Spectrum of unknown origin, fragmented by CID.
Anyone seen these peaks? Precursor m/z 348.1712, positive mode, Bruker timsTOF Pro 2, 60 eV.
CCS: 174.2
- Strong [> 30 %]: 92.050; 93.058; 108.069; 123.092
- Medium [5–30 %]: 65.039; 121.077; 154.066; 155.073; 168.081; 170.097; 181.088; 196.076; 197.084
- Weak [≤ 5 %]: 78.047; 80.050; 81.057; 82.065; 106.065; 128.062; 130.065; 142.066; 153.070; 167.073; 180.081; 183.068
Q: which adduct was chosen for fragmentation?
[M+H]+
From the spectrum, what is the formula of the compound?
C21H21N3O2
Substructure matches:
amide, benzene ring, pyridine
Give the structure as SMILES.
Cc1cccc(N(C)C(=O)Cc2cccc(OCc3cccnc3)c2)n1
